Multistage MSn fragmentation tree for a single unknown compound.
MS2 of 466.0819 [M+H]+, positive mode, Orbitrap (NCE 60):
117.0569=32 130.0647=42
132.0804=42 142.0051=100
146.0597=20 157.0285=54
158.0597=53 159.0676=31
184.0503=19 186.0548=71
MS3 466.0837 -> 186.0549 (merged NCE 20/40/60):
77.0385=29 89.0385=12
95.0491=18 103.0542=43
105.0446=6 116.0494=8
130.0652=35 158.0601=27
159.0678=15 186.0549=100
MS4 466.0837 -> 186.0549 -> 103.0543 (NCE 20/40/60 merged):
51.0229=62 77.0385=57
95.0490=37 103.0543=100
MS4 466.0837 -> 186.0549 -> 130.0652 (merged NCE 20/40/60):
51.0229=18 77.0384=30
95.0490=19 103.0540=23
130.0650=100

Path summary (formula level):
C20H21ClN3O6S+ -(C9H13ClN2O4S)-> C11H8NO2+ -(C2O2)-> C9H8N+
What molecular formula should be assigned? C20H20ClN3O6S. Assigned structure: COc1ccc(Cl)cc1NS(=O)(=O)c1cc(-c2c(C)noc2NC(C)=O)ccc1OC. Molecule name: N-(4-{3-[(5-CHLORO-2-METHOXYPHENYL)SULFAMOYL]-4-METHOXYPHENYL}-3-METHYL-1,2-OXAZOL-5-YL)ACETAMIDE.
